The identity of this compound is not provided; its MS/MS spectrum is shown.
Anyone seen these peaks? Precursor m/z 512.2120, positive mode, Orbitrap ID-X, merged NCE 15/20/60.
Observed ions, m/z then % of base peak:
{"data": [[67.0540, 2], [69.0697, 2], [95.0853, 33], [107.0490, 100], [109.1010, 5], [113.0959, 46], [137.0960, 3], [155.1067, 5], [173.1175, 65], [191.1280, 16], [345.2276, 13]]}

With [M+NH4]+ as the ion type, we get M = 512.2120 - 18.0338 = 494.1782.
Note: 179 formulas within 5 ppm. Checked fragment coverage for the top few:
C19H31ClN4O9 +0.4 ppm, 100%
C18H31N4O10P +0.8 ppm, 100%
C24H30O11 -1.3 ppm, 100%
Fragment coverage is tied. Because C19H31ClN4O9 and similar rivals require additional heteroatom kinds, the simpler C24H30O11 is chosen (-1.3 ppm; RDBE 10).
Breaking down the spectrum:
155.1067 C9H15O2+, loss of C15H19NO9
137.0960 C9H13O+, loss of C15H21NO10
107.0490 C7H7O+, loss of C17H27NO10; hydroxybenzyl
95.0853 C7H11+, loss of C17H23NO11
Formula C24H30O11 - structure CC(O)C(O)(Cc1ccc(O)cc1)C(=O)OCc1ccc(OC2OC(CO)C(O)C(O)C2O)cc1.
Which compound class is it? Organic oxygen compounds > Organooxygen compounds > Carbohydrates and carbohydrate conjugates
